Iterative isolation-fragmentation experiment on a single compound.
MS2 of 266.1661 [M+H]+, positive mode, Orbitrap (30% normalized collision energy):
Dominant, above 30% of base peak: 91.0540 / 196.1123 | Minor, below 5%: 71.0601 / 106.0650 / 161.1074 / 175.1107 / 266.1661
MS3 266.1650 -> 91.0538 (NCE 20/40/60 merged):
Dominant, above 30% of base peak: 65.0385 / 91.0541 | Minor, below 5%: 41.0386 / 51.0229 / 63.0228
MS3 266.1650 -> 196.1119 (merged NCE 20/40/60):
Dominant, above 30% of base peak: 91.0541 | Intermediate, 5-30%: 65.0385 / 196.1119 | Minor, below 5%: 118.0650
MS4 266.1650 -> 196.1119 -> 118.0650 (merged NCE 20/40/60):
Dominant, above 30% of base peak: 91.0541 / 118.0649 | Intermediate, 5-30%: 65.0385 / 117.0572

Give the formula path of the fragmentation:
C17H20N3+ -(C10H13N3)-> C7H7+
C17H20N3+ -(C3H6N2)-> C14H14N+ -(C6H6)-> C8H8N+
{"formula": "C17H19N3", "name": "antazoline", "smiles": "c1ccc(CN(CC2=NCCN2)c2ccccc2)cc1"}
